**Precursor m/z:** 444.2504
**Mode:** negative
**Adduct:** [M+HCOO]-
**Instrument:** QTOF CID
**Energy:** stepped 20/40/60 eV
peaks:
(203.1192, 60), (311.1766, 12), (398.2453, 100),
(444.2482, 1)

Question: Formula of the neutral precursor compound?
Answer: C23H33N3O3
Question: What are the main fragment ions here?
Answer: 398.2453 C23H32N3O3-, 311.1766 C19H23N2O2-, 203.1192 C12H15N2O-
Question: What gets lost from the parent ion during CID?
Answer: CH2O2 (formic acid from the adduct) to 398.2453
Question: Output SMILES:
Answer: O=C(NC1CCN(C(=O)CC2(N3CCOCC3)CCCC2)CC1)c1ccccc1
